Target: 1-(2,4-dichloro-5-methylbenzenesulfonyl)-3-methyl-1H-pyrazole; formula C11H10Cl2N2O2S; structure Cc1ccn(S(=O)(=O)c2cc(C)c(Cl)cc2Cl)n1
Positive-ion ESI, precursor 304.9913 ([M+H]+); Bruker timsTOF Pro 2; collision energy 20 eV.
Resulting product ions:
  peak_mz = 158.977 y = 0.16
  peak_mz = 174.972 y = 0.19
  peak_mz = 186.983 y = 0.15
  peak_mz = 222.939 y = 1.00
  peak_mz = 304.992 y = 0.22
Ion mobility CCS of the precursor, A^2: 159.2
